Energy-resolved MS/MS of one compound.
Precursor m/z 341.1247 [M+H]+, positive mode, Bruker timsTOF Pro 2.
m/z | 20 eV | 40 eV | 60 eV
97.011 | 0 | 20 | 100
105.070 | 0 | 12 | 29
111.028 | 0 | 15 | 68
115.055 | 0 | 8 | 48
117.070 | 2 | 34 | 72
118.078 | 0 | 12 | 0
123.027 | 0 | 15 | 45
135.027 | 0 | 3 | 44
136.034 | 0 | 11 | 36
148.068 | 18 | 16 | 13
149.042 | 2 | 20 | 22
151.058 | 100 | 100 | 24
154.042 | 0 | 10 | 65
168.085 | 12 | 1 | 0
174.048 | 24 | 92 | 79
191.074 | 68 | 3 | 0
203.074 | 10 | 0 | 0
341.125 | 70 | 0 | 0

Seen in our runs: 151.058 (C9H11S+) tops the low-energy scan, 97.011 (C5H5S+) tops the high-energy scan.
1. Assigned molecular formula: C15H18F2N4OS
2. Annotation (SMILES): CCC1c2ccsc2CCN1C(=O)Nc1ccn(CC(F)F)n1
